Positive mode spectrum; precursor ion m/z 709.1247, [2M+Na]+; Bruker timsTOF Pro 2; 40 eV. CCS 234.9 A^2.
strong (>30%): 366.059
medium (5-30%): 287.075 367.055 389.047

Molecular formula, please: C15H15F2NO4S.
